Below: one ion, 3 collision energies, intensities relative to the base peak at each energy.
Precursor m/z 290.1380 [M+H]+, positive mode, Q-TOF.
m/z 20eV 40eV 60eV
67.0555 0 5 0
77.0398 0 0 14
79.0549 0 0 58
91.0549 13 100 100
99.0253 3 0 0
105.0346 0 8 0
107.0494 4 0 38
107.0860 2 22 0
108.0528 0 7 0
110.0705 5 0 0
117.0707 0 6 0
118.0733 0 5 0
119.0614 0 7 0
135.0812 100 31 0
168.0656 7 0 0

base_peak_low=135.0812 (C9H11O+); base_peak_high=91.0549 (C7H7+)
Fragments	135.0812 C9H11O+, 107.0860 C8H11+, 107.0494 C7H7O+, 91.0549 C7H7+, 79.0549 C6H7+, 77.0398 C6H5+
Formula	C16H19NO4
Smiles	c1ccc(OCC)c(CNC(=O)C2(C(=O)O)CC=CC2)c1
